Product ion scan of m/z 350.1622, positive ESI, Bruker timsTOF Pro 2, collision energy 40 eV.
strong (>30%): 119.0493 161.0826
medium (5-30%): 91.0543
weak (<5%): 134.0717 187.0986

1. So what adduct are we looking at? [M+H]+
2. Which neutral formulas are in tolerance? C19H19N5O2 (+3.0 ppm), C15H24FNO7 (+3.6 ppm), C18H23NO6 (+6.8 ppm), C24H19N3 (-8.5 ppm), C12H26ClF2N3O4 (-8.8 ppm); 53 CHNOPSFCl formulas within 10 ppm
3. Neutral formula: C19H19N5O2
4. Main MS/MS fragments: 187.0986 C10H11N4+, 161.0826 C8H9N4+, 119.0493 C8H7O+, 91.0543 C7H7+
5. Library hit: 2-[(3-methylphenyl)formamido]-N-[4-(4H-1,2,4-triazol-3-yl)phenyl]propanamide
6. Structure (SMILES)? c1(C)cccc(C(=O)NC(C)C(=O)Nc2ccc(-c3nnc[nH]3)cc2)c1
